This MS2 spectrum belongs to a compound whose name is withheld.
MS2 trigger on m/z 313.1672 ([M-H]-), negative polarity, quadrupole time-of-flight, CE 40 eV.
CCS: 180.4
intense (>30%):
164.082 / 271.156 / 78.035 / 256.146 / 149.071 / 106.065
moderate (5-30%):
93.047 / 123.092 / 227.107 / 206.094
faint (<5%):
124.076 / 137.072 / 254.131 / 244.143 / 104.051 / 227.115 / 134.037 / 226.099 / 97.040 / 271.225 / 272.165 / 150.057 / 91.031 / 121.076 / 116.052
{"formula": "C17H22N4O2", "smiles": "CCc1cnccc1C(=O)NC1CCC(Cc2nnc(C)o2)C1"}
